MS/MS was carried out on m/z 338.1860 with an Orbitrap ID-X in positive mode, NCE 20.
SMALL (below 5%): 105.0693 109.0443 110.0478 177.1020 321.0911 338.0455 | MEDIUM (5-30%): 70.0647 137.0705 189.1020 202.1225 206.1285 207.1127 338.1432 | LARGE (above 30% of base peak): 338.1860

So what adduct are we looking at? [M+H]+
Elemental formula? C20H23N3O2
Which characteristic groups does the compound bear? amide; benzene ring
Please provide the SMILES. Cc1ccccc1CC(=O)N1CC(Cn2nc(C3CC3)ccc2=O)C1
